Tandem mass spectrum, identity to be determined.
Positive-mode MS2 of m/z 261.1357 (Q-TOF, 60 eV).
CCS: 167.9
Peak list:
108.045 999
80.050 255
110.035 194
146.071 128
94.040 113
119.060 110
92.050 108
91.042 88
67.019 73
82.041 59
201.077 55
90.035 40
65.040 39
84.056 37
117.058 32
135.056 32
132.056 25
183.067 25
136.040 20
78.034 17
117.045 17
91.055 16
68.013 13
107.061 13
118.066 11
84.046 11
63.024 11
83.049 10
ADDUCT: [M+H]+
NEUTRAL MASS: 260.1273
PRECURSOR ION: C13H17N4O2+
FRAGMENTS: 119.060 C7H7N2+; 110.035 C4H4N3O+; 108.045 C6H6NO+; 94.040 C4H4N3+; 92.050 C6H6N+; 91.042 C6H5N+; 82.041 C3H4N3+; 80.050 C5H6N+
FORMULA: C13H16N4O2
RDBE: 8
SMILES: Cc1cc(C(=O)Nc2ccnn2C(C)C)cc(O)n1
